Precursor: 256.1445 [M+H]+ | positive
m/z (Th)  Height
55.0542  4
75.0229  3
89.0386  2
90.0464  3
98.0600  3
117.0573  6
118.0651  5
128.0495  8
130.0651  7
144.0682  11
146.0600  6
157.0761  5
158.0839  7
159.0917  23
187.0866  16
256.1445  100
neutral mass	255.1372
formula	C15H17N3O
fragments	187.0866 C11H11N2O+; 159.0917 C10H11N2+; 158.0839 C10H10N2+; 144.0682 C9H8N2+; 128.0495 C9H6N+
smiles	CNc1cc(C(=O)N2CCCC2)c2ccccc2n1
instrument	Orbitrap ID-X, MSn scans merged into one pseudo-MS2
collision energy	NCE 15/20/40/60 merged
